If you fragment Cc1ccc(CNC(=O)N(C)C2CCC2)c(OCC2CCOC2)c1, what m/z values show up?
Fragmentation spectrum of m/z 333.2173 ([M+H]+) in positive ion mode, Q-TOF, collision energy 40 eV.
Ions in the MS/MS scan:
83.0491:21 91.0545:5 105.0701:15 107.0857:6 112.0759:14 131.0858:6 133.1014:14 135.0807:100 144.0933:7 146.0725:7 149.0962:6 159.0808:19 159.1174:11 161.0964:37 172.0887:35 187.1123:38
